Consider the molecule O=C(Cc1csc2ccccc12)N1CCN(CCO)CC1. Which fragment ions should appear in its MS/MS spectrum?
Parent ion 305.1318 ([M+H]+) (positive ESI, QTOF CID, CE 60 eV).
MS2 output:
68.979 (28), 70.065 (35), 88.076 (77), 103.054 (70), 115.054 (38), 131.118 (40), 147.027 (999)
Ion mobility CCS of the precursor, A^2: 167.8
